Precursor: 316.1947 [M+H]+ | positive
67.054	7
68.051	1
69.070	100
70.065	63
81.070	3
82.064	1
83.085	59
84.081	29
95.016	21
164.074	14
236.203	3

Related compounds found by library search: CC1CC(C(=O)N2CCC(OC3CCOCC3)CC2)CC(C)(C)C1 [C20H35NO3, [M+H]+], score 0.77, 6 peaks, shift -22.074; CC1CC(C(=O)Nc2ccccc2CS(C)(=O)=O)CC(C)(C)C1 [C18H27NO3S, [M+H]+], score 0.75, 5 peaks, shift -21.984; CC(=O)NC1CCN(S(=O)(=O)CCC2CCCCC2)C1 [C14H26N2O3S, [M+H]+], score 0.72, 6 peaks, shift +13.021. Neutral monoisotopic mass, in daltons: 315.1868. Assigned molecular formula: C16H29NO3S. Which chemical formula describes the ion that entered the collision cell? C16H30NO3S+. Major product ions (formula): 83.085 C6H11+, 70.065 C4H8N+, 69.070 C5H9+. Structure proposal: CC1CC(C(=O)N2CCCC2CS(C)(=O)=O)CC(C)(C)C1. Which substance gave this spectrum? (2R)-2-(methanesulfonylmethyl)-1-(3,3,5-trimethylcyclohexanecarbonyl)pyrrolidine. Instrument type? Bruker timsTOF Pro 2. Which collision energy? 60 eV. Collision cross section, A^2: 176.6.
